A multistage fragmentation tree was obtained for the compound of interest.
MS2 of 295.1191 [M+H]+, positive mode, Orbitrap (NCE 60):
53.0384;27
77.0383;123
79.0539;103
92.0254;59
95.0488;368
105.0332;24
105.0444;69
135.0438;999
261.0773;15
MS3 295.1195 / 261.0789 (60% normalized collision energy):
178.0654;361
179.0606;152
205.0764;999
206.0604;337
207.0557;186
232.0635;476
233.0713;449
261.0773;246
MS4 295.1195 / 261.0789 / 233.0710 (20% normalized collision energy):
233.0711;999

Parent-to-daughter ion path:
C16H15N4O2+, minus CH6O gives C15H9N4O+, minus N2 gives C15H9N2O+
- Molecular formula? C16H14N4O2
- Tentative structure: COc1ccccc1C(=O)Nc1cn[nH]c1-c1ccccn1
